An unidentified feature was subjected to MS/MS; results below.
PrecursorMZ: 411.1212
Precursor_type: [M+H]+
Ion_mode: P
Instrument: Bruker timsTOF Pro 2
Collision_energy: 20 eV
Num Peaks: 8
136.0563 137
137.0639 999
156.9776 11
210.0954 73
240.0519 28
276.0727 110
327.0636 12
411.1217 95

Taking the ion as [M+H]+, the neutral mass is 411.1212 - 1.0073 = 410.1139 Da.
Exam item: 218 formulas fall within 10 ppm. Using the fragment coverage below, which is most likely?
C18H23Cl2F3N2O -0.1 ppm, 100%
C15H20F2N2O9 +0.6 ppm, 100%
C19H23FN2O3S2 +1.2 ppm, 100%
Coverage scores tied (C19H23FN2O3S2, C15H20F2N2O9); formula set to C19H23FN2O3S2 (+1.2 ppm, RDBE 9).
Explaining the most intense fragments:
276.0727 C11H18NO3S2+, loss of C8H6FN
136.0563 C8H7FN+, loss of C11H17NO3S2
Candidate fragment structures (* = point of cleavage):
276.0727 *S(=O)(=O)c1ccc(CCNC(=O)C(C)(C)C)s1
136.0563 *N1CCc2cc(F)ccc21
Answer: N-(2-{5-[(5-fluoro-2,3-dihydro-1H-indol-1-yl)sulfonyl]thiophen-2-yl}ethyl)-2,2-dimethylpropanamide; C19H23FN2O3S2; CC(C)(C)C(=O)NCCc1ccc(S(=O)(=O)N2CCc3cc(F)ccc32)s1
